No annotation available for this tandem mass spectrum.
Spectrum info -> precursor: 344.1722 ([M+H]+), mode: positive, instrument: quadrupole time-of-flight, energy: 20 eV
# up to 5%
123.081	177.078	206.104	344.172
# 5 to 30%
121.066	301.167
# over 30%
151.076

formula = C17H21N5O3
smiles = COc1ccc(OC)c(CNC(=O)Nc2cc(C)n(CCC#N)n2)c1
name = 3-[1-(2-cyanoethyl)-5-methyl-1H-pyrazol-3-yl]-1-[(2,5-dimethoxyphenyl)methyl]urea
